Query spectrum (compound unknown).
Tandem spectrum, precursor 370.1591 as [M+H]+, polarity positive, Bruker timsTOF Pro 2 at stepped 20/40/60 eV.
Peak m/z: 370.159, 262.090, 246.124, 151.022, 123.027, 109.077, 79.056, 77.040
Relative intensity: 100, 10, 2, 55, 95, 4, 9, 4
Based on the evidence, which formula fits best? C20H23N3O2S. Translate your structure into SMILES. C1(c2ccsc2C(=O)N2CCC(C(=O)Nc3cccc(C)n3)CC2)CC1. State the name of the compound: 1-(3-cyclopropylthiophene-2-carbonyl)-N-(6-methylpyridin-2-yl)piperidine-4-carboxamide.
